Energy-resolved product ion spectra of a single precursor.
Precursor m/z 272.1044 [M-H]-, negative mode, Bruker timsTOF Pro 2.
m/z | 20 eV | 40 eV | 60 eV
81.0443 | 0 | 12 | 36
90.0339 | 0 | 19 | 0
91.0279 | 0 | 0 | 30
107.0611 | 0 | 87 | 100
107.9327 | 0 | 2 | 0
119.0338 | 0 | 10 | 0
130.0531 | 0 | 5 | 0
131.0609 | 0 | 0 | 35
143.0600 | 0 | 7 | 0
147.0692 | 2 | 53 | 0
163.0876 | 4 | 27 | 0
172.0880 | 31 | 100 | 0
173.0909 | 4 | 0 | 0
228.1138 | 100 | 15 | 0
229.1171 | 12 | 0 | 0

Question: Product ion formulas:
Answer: 228.1138 C13H14N3O-, 172.0880 C10H10N3-, 147.0692 C9H9NO-, 90.0339 C6H4N-, 81.0443 C4H5N2-
Question: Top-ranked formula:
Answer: C14H15N3O3
Question: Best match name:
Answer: 5-methyl-1-(3-propanamidophenyl)-1H-pyrazole-4-carboxylic acid
Question: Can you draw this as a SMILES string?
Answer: CCC(=O)Nc1cccc(-n2ncc(C(=O)O)c2C)c1
